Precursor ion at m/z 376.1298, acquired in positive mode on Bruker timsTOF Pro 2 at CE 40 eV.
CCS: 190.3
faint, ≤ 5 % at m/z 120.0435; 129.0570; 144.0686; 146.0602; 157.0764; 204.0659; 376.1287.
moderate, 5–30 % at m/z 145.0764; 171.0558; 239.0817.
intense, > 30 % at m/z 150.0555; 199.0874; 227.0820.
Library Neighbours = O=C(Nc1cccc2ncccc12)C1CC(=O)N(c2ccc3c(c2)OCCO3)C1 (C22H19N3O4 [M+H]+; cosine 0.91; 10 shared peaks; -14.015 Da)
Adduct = [M+H]+
Neutral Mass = 375.1219
Formula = C21H17N3O4
Fragments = 239.0817 C14H11N2O2+; 227.0820 C13H11N2O2+; 199.0874 C12H11N2O+; 171.0558 C10H7N2O+; 150.0555 C8H8NO2+; 145.0764 C9H9N2+
Smiles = O=C(Nc1cccc2cnccc12)C1CC(=O)N(c2ccc3c(c2)OCO3)C1
